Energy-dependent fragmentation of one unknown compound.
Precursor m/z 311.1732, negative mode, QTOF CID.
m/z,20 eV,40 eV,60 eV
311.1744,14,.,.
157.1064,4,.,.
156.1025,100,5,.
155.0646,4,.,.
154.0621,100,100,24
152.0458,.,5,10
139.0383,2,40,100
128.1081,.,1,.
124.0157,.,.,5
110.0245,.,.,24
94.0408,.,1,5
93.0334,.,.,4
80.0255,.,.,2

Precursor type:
[M-H]-
Based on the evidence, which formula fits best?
C14H24N4O4
Annotation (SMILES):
COC(=O)c1cc(NC(=O)NC(CO)CC(C)(C)C)n(C)n1
